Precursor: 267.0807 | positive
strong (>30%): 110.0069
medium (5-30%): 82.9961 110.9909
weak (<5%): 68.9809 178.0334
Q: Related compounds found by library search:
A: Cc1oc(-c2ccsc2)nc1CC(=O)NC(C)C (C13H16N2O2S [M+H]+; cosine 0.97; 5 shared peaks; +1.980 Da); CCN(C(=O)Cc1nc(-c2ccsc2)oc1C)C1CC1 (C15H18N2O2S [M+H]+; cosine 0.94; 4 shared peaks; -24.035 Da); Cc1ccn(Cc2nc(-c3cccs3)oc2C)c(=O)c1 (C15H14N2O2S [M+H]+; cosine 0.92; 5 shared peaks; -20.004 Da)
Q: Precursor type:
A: [M+H]+
Q: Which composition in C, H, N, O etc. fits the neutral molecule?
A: C12H14N2O3S
Q: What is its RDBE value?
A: 7
Q: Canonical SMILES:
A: Cc1oc(-c2cccs2)nc1CC(=O)NCCO
Q: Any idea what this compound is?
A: N-(2-hydroxyethyl)-2-[5-methyl-2-(thiophen-2-yl)-1,3-oxazol-4-yl]acetamide
Q: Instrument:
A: Bruker timsTOF Pro 2
Q: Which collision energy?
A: 60 eV
Q: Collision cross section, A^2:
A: 162.5
